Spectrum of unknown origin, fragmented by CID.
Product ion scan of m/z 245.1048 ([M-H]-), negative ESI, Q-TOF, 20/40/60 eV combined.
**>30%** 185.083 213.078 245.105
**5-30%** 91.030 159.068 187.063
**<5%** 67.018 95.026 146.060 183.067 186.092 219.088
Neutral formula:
C12H14N4O2
Proposed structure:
[nH]1cccc1-c1nnc2n1CCC(C(=O)OC)C2
